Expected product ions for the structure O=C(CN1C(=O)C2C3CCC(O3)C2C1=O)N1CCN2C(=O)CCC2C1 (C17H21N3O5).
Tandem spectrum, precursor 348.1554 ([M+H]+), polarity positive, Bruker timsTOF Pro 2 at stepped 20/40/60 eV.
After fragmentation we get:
79.0550 3
91.0548 2
95.0498 12
108.0452 3
123.0451 14
124.0765 2
141.1032 38
152.0716 5
180.0666 50
208.0615 3
348.1558 100
Collision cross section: 176.8
